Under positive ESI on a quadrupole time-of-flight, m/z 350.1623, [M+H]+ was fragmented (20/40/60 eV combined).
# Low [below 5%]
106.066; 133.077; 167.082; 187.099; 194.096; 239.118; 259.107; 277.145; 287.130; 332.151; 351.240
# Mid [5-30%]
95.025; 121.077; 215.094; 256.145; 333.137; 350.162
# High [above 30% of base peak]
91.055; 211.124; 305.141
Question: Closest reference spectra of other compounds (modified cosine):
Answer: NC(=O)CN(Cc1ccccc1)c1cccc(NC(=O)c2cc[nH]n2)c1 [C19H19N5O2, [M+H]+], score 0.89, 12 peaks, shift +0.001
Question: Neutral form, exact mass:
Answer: 349.1539
Question: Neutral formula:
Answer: C19H19N5O2
Question: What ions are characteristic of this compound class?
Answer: 91.055 = benzyl/tropylium
Question: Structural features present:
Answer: amide; aniline nitrogen; benzene ring; imidazole
Question: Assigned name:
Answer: N-{3-[benzyl(carbamoylmethyl)amino]phenyl}-1H-imidazole-5-carboxamide
Question: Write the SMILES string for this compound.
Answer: NC(=O)CN(Cc1ccccc1)c1cccc(NC(=O)c2cnc[nH]2)c1
